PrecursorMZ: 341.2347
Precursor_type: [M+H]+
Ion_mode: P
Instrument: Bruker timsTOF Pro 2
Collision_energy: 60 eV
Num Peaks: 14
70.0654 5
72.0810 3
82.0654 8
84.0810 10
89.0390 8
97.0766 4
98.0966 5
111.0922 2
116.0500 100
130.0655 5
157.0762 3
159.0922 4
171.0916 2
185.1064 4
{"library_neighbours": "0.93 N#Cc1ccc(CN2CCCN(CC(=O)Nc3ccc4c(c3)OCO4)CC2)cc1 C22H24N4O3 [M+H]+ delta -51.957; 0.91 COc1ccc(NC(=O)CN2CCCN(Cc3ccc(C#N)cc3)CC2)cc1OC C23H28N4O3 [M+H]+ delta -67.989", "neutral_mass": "340.2263", "candidate_formulas": "C20H28N4O (+3.3 ppm), C12H32N6O3S (+5.2 ppm), C13H25FN10 (+7.8 ppm), C17H34F2O2S (+7.8 ppm); 20 CHNOPSFCl formulas within 10 ppm", "formula": "C20H28N4O", "precursor_ion": "C20H29N4O+", "diagnostic_ions": "84.0810 = tetrahydropyridinium (piperidine type)", "smiles": "N#Cc1ccc(CN2CCCN(CC(=O)N3CCCCC3)CC2)cc1", "name": "4-({4-[2-oxo-2-(piperidin-1-yl)ethyl]-1,4-diazepan-1-yl}methyl)benzonitrile"}
